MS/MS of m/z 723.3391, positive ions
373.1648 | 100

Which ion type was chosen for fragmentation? [2M+Na]+. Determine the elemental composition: C20H22N4O2. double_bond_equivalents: 12. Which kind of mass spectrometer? Bruker timsTOF Pro 2. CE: 40 eV. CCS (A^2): 287.0.
